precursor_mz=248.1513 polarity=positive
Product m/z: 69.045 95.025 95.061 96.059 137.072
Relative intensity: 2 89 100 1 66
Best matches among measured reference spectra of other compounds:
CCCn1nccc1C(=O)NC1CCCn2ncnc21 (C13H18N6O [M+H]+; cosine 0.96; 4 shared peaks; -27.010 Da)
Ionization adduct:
[M+H]+
Best-fit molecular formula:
C12H17N5O
Loss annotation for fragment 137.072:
C5H9N3
Structure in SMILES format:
CC(NC(=O)c1ccn(C(C)C)n1)c1ncc[nH]1
Which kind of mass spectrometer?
Bruker timsTOF Pro 2
CE:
40 eV
Collision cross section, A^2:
160.7
